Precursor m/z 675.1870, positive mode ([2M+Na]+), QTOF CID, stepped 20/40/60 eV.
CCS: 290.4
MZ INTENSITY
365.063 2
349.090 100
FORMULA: C14H13F3N4O2
RDBE: 9
